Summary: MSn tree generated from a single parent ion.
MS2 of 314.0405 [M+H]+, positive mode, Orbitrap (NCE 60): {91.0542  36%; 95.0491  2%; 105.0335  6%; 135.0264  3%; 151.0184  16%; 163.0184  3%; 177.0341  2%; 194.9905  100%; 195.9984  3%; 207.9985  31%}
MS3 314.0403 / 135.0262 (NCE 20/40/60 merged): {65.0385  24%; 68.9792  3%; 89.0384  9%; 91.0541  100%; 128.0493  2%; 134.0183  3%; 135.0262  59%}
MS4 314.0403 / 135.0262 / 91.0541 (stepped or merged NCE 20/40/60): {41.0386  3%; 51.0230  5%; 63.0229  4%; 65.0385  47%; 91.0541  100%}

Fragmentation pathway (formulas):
C17H13ClNOS+, minus C9H6ClNO gives C8H7S+, minus CS gives C7H7+
Question: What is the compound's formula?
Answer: C17H12ClNOS
Question: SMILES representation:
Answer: O=C(CSc1ccnc2cc(Cl)ccc12)c1ccccc1
